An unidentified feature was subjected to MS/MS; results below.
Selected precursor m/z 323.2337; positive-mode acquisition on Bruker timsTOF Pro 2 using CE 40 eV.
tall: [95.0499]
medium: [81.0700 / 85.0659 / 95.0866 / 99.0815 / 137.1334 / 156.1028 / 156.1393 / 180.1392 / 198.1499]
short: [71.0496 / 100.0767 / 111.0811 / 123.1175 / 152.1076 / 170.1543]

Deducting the [M+H]+ adduct from the precursor gives 323.2337 - 1.0073 = 322.2264 Da.
Candidates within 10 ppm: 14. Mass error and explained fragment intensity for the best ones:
C11H30N8OS +0.3 ppm, 48%
C18H30N2O3 +2.4 ppm, 97%
C12H31N6O2P +5.6 ppm, 48%
Formula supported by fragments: C18H30N2O3, +2.4 ppm, RDBE 5.
Major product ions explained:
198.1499 C11H20NO2+, loss of C7H11NO
180.1392 C11H18NO+, loss of C7H13NO2
156.1393 C9H18NO+, loss of C9H13NO2
137.1334 C10H17+, loss of C8H14N2O3
99.0815 C6H11O+, loss of C12H20N2O2
95.0866 C7H11+, loss of C11H20N2O3
95.0499 C6H7O+, loss of C12H24N2O2
85.0659 C5H9O+, loss of C13H22N2O2
81.0700 C6H9+, loss of C12H22N2O3
The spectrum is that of 1-[(2-tert-butyloxan-3-yl)methyl]-3-methyl-3-[(5-methylfuran-2-yl)methyl]urea, C18H30N2O3, SMILES Cc1ccc(CN(C)C(=O)NCC2CCCOC2C(C)(C)C)o1.
